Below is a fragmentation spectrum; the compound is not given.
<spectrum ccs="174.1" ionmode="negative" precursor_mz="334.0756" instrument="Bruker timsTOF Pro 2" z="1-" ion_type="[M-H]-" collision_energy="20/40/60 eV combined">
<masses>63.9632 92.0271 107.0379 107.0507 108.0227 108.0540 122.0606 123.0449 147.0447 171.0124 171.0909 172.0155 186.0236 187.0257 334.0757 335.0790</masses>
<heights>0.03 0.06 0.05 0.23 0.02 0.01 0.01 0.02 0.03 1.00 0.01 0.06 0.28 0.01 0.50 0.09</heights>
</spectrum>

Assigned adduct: [M-H]-. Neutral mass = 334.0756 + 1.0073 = 335.0829 Da.
Taking C16H17NO5S from the 78 candidates at 10 ppm (+0.4 ppm error, RDBE 9).
Going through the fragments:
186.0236 C7H8NO3S-, loss of C9H8O2
171.0124 C7H7O3S-, loss of C9H9NO2
147.0447 C9H7O2-, loss of C7H9NO3S
107.0507 C7H7O-, loss of C9H9NO4S
92.0271 C6H4O-, loss of C10H12NO4S
Substructure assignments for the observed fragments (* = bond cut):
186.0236 *NS(=O)(=O)c1cccc(OC)c1
171.0124 *S(=O)(=O)c1cccc(OC)c1
147.0447 *C(Cc1ccccc1)C(=O)O
107.0507 *c1cccc(OC)c1
Conclusion: 2-(3-methoxybenzenesulfonamido)-3-phenylpropanoic acid, C16H17NO5S, S(=O)(=O)(NC(Cc1ccccc1)C(=O)O)c1cccc(OC)c1.
